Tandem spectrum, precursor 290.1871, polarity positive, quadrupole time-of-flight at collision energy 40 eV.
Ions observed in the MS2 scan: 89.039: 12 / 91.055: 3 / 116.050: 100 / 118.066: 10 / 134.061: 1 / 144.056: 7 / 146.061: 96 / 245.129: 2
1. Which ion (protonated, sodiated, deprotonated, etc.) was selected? [M+H]+
2. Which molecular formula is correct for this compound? C16H23N3O2
3. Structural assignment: N#Cc1ccc(OC)c(CN2CCOC(CN(C)C)C2)c1
